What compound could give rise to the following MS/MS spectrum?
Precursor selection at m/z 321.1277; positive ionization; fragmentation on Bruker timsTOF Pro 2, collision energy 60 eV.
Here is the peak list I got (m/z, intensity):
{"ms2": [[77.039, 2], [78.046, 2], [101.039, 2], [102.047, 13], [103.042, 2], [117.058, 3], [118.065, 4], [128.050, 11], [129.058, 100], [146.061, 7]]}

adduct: [M+H]+
formula: C16H20N2O3S
groups: sulfonamide, benzene ring, pyridine
name: N-ethyl-N-[(oxolan-3-yl)methyl]quinoline-6-sulfonamide
smiles: CCN(CC1CCOC1)S(=O)(=O)c1ccc2ncccc2c1
